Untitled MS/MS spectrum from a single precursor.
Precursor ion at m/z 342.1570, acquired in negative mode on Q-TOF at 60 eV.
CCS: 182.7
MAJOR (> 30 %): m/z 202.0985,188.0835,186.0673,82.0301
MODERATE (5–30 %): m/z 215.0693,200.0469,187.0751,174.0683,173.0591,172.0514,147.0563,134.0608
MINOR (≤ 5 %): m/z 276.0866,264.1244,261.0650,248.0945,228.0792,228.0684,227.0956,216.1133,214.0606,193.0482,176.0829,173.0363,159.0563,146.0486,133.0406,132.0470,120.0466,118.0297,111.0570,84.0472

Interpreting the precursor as [M-H]- gives M = 342.1570 + 1.0073, i.e. 343.1643 Da.
Only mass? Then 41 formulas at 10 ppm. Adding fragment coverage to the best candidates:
C17H21N5O3 -0.5 ppm, 99%
C11H22N9O2P +2.5 ppm, 89%
C15H20F3N5O +6.6 ppm, 96%
C15H18FN9 -7.7 ppm, 85%
C17H21N5O3 explains the most fragment signal, so it is taken as the formula (-0.5 ppm, 10 rings plus double bonds).
Fragment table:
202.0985 C11H12N3O-, loss of C6H8N2O2
188.0835 C10H10N3O-, loss of C7H10N2O2
186.0673 C10H8N3O-, loss of C7H12N2O2
174.0683 C9H8N3O-, loss of C8H12N2O2
172.0514 C9H6N3O-, loss of C8H14N2O2
147.0563 C8H7N2O-, loss of C9H13N3O2
82.0301 C4H4NO-, loss of C13H16N4O2
Each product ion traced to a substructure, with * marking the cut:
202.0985 *CCc1c(C)c2c(C)nn(C)c2[nH]c1=O
188.0835 *Cc1c(C)c2c(C)nn(C)c2[nH]c1=O
174.0683 *c1c(C)c2c(C)nn(C)c2[nH]c1=O
82.0301 *c1cc(C)on1
So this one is N-[(5-methyl-1,2-oxazol-3-yl)methyl]-3-{1,3,4-trimethyl-6-oxo-1H,6H,7H-pyrazolo[3,4-b]pyridin-5-yl}propanamide, C17H21N5O3, with SMILES Cc1cc(CNC(=O)CCc2c(C)c3c(C)nn(C)c3[nH]c2=O)no1.
